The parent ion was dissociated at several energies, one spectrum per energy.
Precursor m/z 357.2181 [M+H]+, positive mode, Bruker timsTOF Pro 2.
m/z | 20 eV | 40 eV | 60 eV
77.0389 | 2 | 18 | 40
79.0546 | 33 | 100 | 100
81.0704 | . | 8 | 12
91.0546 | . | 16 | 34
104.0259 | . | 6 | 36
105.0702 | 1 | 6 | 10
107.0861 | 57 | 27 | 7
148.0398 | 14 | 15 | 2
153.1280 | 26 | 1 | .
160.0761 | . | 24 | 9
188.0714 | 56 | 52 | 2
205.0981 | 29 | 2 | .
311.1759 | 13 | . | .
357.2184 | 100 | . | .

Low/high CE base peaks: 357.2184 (C21H29N2O3+) / 79.0546 (C6H7+).
1. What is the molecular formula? C21H28N2O3
2. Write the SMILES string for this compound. CCOC1CC(NC(=O)c2ccc(C(=O)NC3CC3)cc2)C12CCCC2
3. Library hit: N1-cyclopropyl-N4-{3-ethoxyspiro[3.4]octan-1-yl}benzene-1,4-dicarboxamide
